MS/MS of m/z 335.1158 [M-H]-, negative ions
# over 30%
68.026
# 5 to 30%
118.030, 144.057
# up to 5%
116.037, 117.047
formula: C18H16N4O3
fragments: 144.057 C8H6N3-; 118.030 C7H4NO-; 68.026 C2H2N3-
groups: ester; amide; benzene ring
smiles: c1cc(NC(=O)c2cccc(-n3cncn3)c2)ccc1C(=O)OCC
name: ethyl 4-[3-(1H-1,2,4-triazol-1-yl)benzamido]benzoate
instrument: Bruker timsTOF Pro 2
collision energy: 60 eV
ccs: 187.2
